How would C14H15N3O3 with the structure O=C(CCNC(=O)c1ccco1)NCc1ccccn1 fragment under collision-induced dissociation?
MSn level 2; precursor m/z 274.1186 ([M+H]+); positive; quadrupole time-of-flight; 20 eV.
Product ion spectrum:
<masses>109.077 166.051 124.040 274.120 163.088 256.109 95.013 145.077 92.050 112.040</masses>
<heights>100.0 77.4 48.9 39.3 30.9 25.7 12.5 11.9 9.7 3.2</heights>
